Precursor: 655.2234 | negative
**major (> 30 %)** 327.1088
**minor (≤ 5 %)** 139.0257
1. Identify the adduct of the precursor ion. [2M-H]-
2. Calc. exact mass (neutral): 328.1147
3. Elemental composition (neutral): C14H15F3N4O2
4. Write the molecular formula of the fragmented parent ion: C28H29F6N8O4-
5. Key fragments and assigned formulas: 139.0257 C4H3N4O2-
6. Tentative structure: CC(C)(C(=O)NCc1n[nH]c(=O)[nH]1)c1cccc(C(F)(F)F)c1
7. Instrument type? Bruker timsTOF Pro 2
8. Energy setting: 40 eV
9. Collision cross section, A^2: 231.7
